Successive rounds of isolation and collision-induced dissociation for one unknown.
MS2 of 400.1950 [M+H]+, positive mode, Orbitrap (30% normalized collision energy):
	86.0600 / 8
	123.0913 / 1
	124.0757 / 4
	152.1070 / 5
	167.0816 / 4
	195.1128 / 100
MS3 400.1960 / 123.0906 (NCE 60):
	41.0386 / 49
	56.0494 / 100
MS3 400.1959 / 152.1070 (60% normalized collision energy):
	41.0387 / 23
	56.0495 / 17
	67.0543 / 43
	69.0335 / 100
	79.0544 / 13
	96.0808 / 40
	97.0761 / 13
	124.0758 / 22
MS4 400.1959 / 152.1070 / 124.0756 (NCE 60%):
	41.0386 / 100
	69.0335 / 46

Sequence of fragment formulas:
C18H25F3N5O2+, minus C9H11F3N4O gives C9H14NO+, minus C2H4 gives C7H10NO+
FORMULA	C18H24F3N5O2
SMILES	C1(=O)CCCN1C1CCN(C(=O)Nc2cn(CC(F)(F)F)nc2C2CC2)CC1
